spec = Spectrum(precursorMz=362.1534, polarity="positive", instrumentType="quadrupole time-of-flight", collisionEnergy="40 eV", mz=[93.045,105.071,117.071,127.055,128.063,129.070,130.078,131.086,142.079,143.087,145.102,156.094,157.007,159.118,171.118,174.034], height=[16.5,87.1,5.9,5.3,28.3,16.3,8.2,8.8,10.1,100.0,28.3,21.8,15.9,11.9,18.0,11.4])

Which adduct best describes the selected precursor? [M+H]+
Identify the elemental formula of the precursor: C18H24N3O3S+
Which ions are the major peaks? 171.118 C13H15+, 156.094 C12H12+, 145.102 C11H13+, 143.087 C11H11+, 129.070 C10H9+, 128.063 C10H8+, 105.071 C8H9+, 93.045 C5H5N2+
Interpret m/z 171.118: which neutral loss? C5H9N3O3S
Which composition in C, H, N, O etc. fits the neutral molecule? C18H23N3O3S
Candidate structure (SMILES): Cc1ccccc1C1(CNc2ncccc2S(N)(=O)=O)CCOCC1
